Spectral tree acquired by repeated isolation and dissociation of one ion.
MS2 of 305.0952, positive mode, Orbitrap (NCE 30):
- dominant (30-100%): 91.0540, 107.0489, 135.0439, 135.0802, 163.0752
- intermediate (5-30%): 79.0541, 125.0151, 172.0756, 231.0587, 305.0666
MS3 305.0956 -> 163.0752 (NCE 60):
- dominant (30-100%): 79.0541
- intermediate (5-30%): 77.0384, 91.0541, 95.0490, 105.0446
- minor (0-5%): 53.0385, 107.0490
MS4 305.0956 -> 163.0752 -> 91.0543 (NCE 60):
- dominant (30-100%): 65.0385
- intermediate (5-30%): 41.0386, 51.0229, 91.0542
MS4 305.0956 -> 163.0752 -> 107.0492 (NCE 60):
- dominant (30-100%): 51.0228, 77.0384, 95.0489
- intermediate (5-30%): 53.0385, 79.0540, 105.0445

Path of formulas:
C15H17N2O3S+ -(C5H6N2OS)-> C10H11O2+ -(C3H4O2)-> C7H7+
C15H17N2O3S+ -(C5H6N2OS)-> C10H11O2+ -(C3H4O)-> C7H7O+
1. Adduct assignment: [M+H]+
2. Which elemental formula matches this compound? C15H16N2O3S
3. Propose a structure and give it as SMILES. CCOC(=O)C(Sc1nc(=O)cc(C)[nH]1)c1ccccc1
4. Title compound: ETHYL 2-[(4-HYDROXY-6-METHYLPYRIMIDIN-2-YL)SULFANYL]-2-PHENYLACETATE
